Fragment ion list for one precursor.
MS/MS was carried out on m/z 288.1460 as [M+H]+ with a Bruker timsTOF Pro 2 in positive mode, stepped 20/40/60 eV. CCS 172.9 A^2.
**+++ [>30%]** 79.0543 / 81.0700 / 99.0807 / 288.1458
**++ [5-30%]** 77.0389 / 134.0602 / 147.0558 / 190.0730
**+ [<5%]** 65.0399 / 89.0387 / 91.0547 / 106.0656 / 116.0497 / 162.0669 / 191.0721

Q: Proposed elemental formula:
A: C14H17N5O2
Q: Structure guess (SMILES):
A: NC(=O)c1ccc(-c2nnn(CC3CCCCO3)n2)cc1
